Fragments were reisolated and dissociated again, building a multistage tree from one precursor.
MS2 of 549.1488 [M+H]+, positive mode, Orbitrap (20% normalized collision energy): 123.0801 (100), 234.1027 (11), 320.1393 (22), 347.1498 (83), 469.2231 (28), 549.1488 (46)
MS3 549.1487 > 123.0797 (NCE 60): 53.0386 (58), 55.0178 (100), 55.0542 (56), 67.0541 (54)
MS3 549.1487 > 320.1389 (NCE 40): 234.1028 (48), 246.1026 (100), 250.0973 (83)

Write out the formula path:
C28H30BrN4O3+ -(C9H12BrNO)-> C19H18N3O2+
Question: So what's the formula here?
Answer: C28H29BrN4O3
Question: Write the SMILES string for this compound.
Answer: CCOC(=O)C(Cc1ccc(Nc2nccc3ccncc23)cc1)NC1=C(Br)C(=O)C12CCCCC2
Question: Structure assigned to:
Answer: Zaurategrast ethyl ester
